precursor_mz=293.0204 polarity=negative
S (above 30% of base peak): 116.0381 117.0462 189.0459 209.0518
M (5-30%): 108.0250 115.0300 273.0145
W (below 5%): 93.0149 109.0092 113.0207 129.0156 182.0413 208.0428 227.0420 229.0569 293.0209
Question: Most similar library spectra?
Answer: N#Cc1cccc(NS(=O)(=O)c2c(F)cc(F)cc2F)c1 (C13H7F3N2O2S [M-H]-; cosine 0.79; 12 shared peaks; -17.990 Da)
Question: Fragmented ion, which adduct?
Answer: [M-H]-
Question: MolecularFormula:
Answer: C13H8F2N2O2S
Question: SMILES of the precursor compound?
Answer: c1cc(C#N)cc(NS(=O)(=O)c2ccc(F)cc2F)c1
Question: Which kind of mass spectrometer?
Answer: Bruker timsTOF Pro 2
Question: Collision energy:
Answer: 40 eV
Question: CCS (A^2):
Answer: 157.8
